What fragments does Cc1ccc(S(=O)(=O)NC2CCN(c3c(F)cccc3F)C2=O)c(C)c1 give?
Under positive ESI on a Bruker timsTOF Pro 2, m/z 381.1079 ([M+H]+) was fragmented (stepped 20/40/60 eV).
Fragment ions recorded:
intense | 105.071; 153.038; 381.109; 142.047
moderate | 169.033; 125.043; 211.069; 79.055; 103.055; 91.055; 77.039; 275.031
faint | 363.099
CCS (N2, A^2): 184.0
